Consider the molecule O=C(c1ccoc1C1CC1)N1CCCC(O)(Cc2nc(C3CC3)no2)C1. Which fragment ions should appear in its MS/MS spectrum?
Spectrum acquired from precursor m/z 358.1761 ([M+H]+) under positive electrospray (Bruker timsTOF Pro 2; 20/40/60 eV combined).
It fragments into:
77.038; 35 [C6H5+]
79.054; 32 [C6H7+]
96.081; 7 [C6H10N+]
107.049; 79 [C7H7O+]
135.044; 100 [C8H7O2+]
164.119; 2 [C9H14N3+]
206.130; 24 [C11H16N3O+]
250.120; 2 [C12H16N3O3+]
340.166; 9 [C19H22N3O3+]
358.177; 27 [C19H24N3O4+]
